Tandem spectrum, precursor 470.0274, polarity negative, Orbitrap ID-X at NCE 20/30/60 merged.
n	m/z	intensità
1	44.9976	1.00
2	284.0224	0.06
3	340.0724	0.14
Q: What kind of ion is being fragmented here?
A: [M+HCOO]-
Q: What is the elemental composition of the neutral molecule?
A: C18H17FINO2
Q: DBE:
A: 10
Q: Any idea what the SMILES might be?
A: C(#C)COc1c(I)cc(CNc2ccc(F)cc2)cc1OCC
